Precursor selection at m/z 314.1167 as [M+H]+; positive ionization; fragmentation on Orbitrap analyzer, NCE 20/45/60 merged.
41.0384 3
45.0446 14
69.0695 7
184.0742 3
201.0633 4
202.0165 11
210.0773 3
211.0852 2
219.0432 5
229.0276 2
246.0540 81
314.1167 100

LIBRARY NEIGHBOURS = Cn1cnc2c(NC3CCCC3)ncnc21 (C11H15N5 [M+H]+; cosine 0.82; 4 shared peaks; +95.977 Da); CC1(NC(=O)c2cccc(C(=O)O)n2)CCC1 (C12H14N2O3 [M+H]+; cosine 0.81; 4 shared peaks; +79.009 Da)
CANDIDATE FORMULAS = C16H16ClN5 (0.0 ppm), C12H21ClFNO5 (+0.6 ppm), C11H13F2N7O2 (-1.5 ppm), C14H12FN7O (+2.2 ppm), C15H20ClNO4 (+4.3 ppm); 21 CHNOPSFCl formulas within 5 ppm
FORMULA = C16H16ClN5
SMILES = Clc1ccccc1-n1ncc2c(NC3CCCC3)ncnc21
